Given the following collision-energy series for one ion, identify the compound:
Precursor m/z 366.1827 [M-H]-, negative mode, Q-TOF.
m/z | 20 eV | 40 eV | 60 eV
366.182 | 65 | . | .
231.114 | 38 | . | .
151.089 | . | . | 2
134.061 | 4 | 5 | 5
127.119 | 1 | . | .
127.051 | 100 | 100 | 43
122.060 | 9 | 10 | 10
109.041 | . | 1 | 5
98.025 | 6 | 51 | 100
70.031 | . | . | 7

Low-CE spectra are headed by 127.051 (C5H7N2O2-); high-CE spectra are headed by 98.025 (C4H4NO2-).
Fragment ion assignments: 231.114 C13H15N2O2-; 127.051 C5H7N2O2-; 122.060 C7H8NO-; 98.025 C4H4NO2-. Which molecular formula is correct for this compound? C21H25N3O3. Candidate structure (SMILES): Cc1cc(C)c(CNC(=O)C2CC(=O)N(CCc3ccccc3)C2)c(=O)[nH]1. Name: N-[(4,6-dimethyl-2-oxo-1,2-dihydropyridin-3-yl)methyl]-5-oxo-1-(2-phenylethyl)pyrrolidine-3-carboxamide.
